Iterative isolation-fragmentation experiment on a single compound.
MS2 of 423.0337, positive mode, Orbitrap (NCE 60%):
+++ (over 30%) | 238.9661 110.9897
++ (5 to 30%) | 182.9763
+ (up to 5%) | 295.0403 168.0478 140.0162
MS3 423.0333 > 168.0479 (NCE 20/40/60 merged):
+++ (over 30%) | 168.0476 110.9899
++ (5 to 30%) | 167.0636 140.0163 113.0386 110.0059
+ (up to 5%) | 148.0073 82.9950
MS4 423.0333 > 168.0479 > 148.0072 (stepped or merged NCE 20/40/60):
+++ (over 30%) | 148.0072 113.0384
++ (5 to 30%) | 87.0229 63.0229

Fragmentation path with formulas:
C19H17Cl2N2O3S+ -(C11H7Cl2NO2)-> C8H10NOS+
1. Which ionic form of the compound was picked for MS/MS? [M+H]+
2. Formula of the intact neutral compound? C19H16Cl2N2O3S
3. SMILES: O=C(NCCCNC(=O)c1cccs1)c1ccc(-c2ccc(Cl)c(Cl)c2)o1
